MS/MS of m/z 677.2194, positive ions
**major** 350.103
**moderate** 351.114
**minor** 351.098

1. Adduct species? [2M+Na]+
2. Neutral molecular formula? C16H17N5OS
3. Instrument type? Bruker timsTOF Pro 2
4. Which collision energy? 20 eV
5. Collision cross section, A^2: 275.8
